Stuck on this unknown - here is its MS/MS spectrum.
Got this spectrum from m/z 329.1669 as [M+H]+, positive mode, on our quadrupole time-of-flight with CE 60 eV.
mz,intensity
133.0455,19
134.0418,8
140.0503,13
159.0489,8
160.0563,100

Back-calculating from [M+H]+, 329.1669 - 1.0073 yields a neutral mass of 328.1596 Da.
Against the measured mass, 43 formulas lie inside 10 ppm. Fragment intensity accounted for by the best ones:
C12H21FN8S +0.7 ppm, 91%
C19H21FN2O2 +2.8 ppm, 100%
C12H18F2N8O +7.5 ppm, 91%
C14H19F3N6 -8.2 ppm, 91%
Formula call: C19H21FN2O2 | +2.8 ppm | RDBE 10
Key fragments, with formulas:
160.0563 C10H7FN+, loss of C9H15NO2
159.0489 C10H6FN+, loss of C9H16NO2
Substructure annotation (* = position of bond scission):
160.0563 *Cc1cc(F)cc2cccnc12
159.0489 *Cc1cc(F)cc2cccnc12
Assigned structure O=C(O)C1CC2CCCCC2N1Cc1cc(F)cc2cccnc12; molecular formula C19H21FN2O2.
